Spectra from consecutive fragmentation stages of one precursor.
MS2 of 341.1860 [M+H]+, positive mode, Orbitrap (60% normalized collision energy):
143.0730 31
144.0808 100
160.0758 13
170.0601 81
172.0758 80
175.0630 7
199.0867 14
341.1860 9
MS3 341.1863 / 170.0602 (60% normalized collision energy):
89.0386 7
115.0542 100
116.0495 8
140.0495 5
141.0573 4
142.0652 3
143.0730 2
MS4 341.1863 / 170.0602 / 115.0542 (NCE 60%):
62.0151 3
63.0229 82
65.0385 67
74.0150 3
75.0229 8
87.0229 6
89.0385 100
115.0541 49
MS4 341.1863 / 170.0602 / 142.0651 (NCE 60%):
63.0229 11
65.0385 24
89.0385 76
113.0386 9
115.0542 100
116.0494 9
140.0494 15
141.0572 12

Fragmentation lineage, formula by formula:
C20H25N2O3+, minus C9H17NO2 gives C11H8NO+, minus C2HNO gives C9H7+
C20H25N2O3+, minus C9H17NO2 gives C11H8NO+, minus CO gives C10H8N+
1. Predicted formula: C20H24N2O3
2. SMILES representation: C1COCCC12CN(C(=O)c1ccc3nc(C)ccc3c1)CC(C)O2
